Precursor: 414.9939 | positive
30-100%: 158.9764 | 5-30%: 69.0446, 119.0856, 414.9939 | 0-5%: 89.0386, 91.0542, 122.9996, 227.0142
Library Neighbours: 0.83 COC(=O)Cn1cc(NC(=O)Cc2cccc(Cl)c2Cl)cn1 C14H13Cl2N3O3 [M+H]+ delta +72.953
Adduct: [M+H]+
Formula: C18H14Cl4N2O
Diagnostic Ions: 91.0542 = benzyl/tropylium
Class: Benzenoids > Benzene and substituted derivatives > Benzylethers
Smiles: C(Cn1ccnc1)(OCc1c(Cl)cccc1Cl)c1ccc(Cl)cc1Cl
Name: Isoconazole
Instrument: Orbitrap ID-X, MSn scans merged into one pseudo-MS2
Collision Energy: merged NCE 15/20/40/60
